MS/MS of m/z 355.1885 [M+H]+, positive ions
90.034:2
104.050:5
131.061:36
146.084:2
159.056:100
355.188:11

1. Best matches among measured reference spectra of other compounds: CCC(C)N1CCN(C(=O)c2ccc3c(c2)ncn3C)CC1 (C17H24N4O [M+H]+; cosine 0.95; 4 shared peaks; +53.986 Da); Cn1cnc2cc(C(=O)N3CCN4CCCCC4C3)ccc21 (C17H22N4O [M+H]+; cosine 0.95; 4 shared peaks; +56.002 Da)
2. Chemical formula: C18H22N6O2
3. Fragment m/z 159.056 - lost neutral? C9H16N4O
4. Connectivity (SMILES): Cc1nc2cc(C(=O)N3CCC(c4nc(N(C)C)no4)CC3)ccc2[nH]1
5. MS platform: Bruker timsTOF Pro 2
6. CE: 20/40/60 eV combined
7. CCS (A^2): 189.2
